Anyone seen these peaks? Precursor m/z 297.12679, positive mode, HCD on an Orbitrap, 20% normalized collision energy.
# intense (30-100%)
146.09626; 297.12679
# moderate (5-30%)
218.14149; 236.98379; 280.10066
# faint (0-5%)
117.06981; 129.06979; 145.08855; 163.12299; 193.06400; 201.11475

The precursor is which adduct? [M+H]+. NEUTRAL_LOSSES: H3N (ammonia) to 280.10066. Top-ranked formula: C14H20N2O3S. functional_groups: amide, primary amine, benzene ring, pyrrolidine. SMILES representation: CC(C(=O)N1CC(N)C(c2ccccc2)C1)S(C)(=O)=O.
